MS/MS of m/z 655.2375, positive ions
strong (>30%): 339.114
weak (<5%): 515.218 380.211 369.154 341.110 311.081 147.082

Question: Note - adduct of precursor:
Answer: [2M+Na]+
Question: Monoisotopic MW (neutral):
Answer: 316.1245
Question: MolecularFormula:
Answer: C17H20N2O2S
Question: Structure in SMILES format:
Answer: c1cc(OC)ccc1C1(C(=O)NC(C)c2nccs2)CCC1
Question: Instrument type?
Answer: Bruker timsTOF Pro 2
Question: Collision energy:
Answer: 20/40/60 eV combined
Question: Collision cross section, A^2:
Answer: 257.4
